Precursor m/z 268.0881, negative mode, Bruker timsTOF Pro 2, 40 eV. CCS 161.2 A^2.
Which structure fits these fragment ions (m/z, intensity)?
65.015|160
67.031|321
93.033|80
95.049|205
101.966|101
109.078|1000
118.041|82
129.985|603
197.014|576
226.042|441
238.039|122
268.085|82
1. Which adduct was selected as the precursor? [M-H]-
2. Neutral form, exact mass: 269.0946
3. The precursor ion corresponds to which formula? C10H14N5O2S-
4. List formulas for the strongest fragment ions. 226.042 C7H8N5O2S-, 197.014 C6H5N4O2S-, 109.078 C6H9N2-, 67.031 C3H3N2-, 65.015 C3HN2-
5. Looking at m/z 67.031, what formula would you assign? C3H3N2-
6. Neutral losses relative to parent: C3H6 (propene) to 226.042
7. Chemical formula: C10H15N5O2S
8. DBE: 6
9. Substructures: aniline nitrogen; sulfonamide; pyrazole
10. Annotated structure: CC(C)n1cc(S(=O)(=O)Nc2ccnn2C)cn1
